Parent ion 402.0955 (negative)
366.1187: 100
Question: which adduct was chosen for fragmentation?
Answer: [M+Cl]-
Question: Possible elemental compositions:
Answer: C18H20ClF2N3O (-0.5 ppm), C13H26ClN5OS2 (-1.7 ppm), C14H27ClN3O2PS (+3.0 ppm), C13H18ClN9O2 (-3.0 ppm), C16H19F2N5OS (-4.7 ppm); 44 CHNOPSFCl formulas within 5 ppm
Question: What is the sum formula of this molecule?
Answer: C18H20ClF2N3O
Question: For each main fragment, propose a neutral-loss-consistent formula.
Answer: 366.1187 C18H19ClF2N3O-
Question: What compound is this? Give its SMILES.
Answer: FC1(F)CCC(C(=O)N2CCCC2c2nc3ccc(Cl)cc3[nH]2)CC1
Question: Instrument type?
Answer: Orbitrap ID-X
Question: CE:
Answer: 15% (normalized)
